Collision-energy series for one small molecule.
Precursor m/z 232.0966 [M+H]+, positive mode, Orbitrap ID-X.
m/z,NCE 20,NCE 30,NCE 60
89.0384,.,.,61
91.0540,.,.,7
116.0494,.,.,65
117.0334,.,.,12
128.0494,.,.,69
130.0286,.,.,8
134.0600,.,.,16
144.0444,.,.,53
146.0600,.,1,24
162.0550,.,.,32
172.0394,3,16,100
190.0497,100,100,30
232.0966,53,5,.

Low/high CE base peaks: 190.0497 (C10H8NO3+) / 172.0394 (C10H6NO2+).
1. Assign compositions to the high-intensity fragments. 190.0497 C10H8NO3+; 172.0394 C10H6NO2+; 162.0550 C9H8NO2+; 146.0600 C9H8NO+; 144.0444 C9H6NO+; 128.0494 C9H6N+; 116.0494 C8H6N+
2. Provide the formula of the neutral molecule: C13H13NO3
3. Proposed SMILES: CC(C)n1cc(C(=O)O)c2ccccc2c1=O
